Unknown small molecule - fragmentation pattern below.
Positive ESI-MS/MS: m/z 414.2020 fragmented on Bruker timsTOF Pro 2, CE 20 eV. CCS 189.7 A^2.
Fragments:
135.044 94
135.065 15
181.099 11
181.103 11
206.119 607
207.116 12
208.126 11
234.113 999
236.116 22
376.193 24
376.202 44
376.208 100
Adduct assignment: [M+H]+
Q: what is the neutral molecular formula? C22H27N3O5
Common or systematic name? N-{1-[4-(furan-2-carbonyl)piperazin-1-yl]-3-methyl-1-oxobutan-2-yl}-2-methoxybenzamide
Identify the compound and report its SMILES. c1ccc(OC)c(C(=O)NC(C(=O)N2CCN(C(=O)c3ccco3)CC2)C(C)C)c1
